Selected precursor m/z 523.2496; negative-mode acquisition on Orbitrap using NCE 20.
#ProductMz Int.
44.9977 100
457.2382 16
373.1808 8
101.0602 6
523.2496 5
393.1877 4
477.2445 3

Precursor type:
[M+HCOO]-
Which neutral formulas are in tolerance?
C31H36F2S (+1.7 ppm), C27H36F2O5 (-3.5 ppm), C17H35ClN10O4 (-3.6 ppm); 89 CHNOPSFCl formulas within 5 ppm
Provide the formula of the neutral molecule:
C27H36F2O5
Exercise: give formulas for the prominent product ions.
457.2382 C27H34FO5-; 101.0602 C5H9O2-; 44.9977 CHO2-
How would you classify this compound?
Lipids and lipid-like molecules > Steroids and steroid derivatives > Pregnane steroids
Predicted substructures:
ester, ketone, alcohol, steroid-type tetracycle
So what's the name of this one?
diflucortolone valerate
Resolved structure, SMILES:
CCCCC(=O)OCC(=O)C1C(C)CC2C3CC(F)C4=CC(=O)C=CC4(C)C3(F)C(O)CC21C
